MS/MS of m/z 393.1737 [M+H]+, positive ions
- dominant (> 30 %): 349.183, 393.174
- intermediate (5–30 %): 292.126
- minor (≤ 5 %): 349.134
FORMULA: C19H22F2N4O3
FRAGMENTS: 349.183 C18H23F2N4O+; 292.126 C15H16F2N3O+
CLASS: Quinoline carboxylic acids
SMILES: CC1CN(c2c(F)c(N)c3c(=O)c(C(=O)O)cn(C4CC4)c3c2F)CC(C)N1
NAME: sparfloxacin
INSTRUMENT: Orbitrap ID-X
COLLISION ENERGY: 20% (normalized)
